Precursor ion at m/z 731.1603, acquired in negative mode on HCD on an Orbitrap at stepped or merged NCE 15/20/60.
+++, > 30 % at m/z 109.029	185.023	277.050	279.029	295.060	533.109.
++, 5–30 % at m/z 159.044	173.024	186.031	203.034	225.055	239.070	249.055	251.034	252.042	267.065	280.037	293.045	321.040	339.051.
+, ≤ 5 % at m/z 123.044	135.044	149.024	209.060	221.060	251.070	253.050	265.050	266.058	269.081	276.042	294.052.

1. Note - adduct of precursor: [M-H]-
2. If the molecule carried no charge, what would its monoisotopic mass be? 732.1690
3. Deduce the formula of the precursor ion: C37H31O16-
4. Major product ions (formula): 533.109 C28H21O11-, 295.060 C17H11O5-, 280.037 C16H8O5-, 279.029 C16H7O5-, 277.050 C17H9O4-, 267.065 C16H11O4-, 185.023 C11H5O3-, 109.029 C6H5O2-
5. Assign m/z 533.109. C28H21O11-
6. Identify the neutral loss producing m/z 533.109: C9H10O5
7. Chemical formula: C37H32O16
8. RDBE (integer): 22
9. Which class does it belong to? 2-arylbenzofuran flavonoids
10. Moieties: carboxylic acid; ester; phenol; methoxy; benzene ring
11. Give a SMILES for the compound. COC(=O)C(Cc1ccc(O)c(O)c1)OC(=O)C1c2c(C=CC(=O)OC(Cc3ccc(O)c(O)c3)C(=O)O)ccc(O)c2OC1c1ccc(O)c(O)c1
12. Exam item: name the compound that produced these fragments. 9''-Methyl salvianolate B
